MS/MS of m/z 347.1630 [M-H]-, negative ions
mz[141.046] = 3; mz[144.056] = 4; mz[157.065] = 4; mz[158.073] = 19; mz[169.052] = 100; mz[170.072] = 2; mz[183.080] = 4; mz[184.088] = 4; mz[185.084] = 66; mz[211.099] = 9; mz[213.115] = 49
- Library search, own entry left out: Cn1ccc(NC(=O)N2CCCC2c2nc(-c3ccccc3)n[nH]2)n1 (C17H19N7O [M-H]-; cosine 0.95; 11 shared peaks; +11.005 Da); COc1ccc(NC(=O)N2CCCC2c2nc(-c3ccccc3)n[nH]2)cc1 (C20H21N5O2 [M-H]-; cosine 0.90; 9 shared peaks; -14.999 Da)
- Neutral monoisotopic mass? 348.1699
- Candidate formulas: C16H29FN2OS2 (-0.7 ppm), C19H20N6O (+1.2 ppm), C18H24F4O2 (-2.8 ppm), C17H25N4O2P (-3.6 ppm), C15H28N2O5S (-4.6 ppm); 54 CHNOPSFCl formulas within 10 ppm
- Empirical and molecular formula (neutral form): C19H20N6O
- Determine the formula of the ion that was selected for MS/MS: C19H19N6O-
- Major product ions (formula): 213.115 C12H13N4-; 185.084 C10H9N4-; 169.052 C9H5N4-
- From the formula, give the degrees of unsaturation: 13
- Enter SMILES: Cc1cc(NC(=O)N2CCCC2c2nc(-c3ccccc3)n[nH]2)ccn1
- What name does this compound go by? N-(2-methylpyridin-4-yl)-2-(3-phenyl-1H-1,2,4-triazol-5-yl)pyrrolidine-1-carboxamide
- Instrument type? Bruker timsTOF Pro 2
- Collision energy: 60 eV
- Collision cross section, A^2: 189.4
